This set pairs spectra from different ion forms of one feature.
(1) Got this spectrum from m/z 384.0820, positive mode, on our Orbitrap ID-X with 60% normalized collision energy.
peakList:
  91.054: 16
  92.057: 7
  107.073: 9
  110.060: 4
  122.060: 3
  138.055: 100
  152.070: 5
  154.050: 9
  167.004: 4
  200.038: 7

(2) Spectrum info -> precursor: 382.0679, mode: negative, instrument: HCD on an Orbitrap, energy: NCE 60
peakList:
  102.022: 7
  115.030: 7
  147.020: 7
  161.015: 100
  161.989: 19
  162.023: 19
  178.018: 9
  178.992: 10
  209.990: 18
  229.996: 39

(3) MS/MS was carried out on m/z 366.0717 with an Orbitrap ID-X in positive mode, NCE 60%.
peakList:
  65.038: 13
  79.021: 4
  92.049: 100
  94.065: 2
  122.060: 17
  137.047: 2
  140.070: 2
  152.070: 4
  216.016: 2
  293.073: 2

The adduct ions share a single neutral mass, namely 383.0747 from 384.0820 as [M+H]+, 383.0752 from 382.0679 as [M-H]-, 383.0750 from 366.0717 as [M+H-H2O]+.
1. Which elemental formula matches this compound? C16H15F2N3O4S
2. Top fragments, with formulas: from the [M+H]+ precursor, 200.038 C8H10NO3S+; 167.004 C7H5NO2S+; 152.070 C8H10NO2+; 138.055 C7H8NO2+; 107.073 C7H9N+
3. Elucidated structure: COc1ccnc(C[S+]([O-])c2nc3ccc(OC(F)F)cc3[nH]2)c1OC
4. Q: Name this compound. pantoprazole
